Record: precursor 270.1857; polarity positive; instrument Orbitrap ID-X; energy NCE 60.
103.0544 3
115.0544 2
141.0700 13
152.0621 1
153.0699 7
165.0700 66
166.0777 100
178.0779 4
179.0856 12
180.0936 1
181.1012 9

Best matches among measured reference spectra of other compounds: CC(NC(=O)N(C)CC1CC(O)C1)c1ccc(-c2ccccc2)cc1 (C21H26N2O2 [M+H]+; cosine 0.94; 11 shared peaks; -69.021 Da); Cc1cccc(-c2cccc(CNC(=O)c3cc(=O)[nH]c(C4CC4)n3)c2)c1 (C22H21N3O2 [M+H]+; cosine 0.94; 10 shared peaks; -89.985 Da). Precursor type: [M+H]+. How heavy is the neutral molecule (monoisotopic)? 269.1780. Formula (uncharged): C18H23NO. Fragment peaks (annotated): 181.1012 C14H13+; 179.0856 C14H11+; 166.0777 C13H10+; 165.0700 C13H9+; 153.0699 C12H9+. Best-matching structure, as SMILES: c1ccccc1C(OCCN(C)C)c1ccccc1C. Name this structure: Lopac-O-3752.
